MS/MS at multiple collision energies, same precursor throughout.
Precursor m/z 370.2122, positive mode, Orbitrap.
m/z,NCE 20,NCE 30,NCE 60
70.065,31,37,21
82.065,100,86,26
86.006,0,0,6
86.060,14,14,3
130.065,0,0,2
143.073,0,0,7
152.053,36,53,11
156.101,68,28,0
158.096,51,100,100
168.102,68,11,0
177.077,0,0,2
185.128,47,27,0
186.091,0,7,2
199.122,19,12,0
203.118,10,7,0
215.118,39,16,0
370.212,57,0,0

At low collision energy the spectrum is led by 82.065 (C5H8N+); at high energy, 158.096 (C11H12N+) takes over.
1. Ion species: [M+H]+
2. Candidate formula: C21H27N3O3
3. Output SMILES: CCc1cccc2c(CC(=O)N3CCC4(CC3)NC(=O)C(CC)O4)c[nH]c12
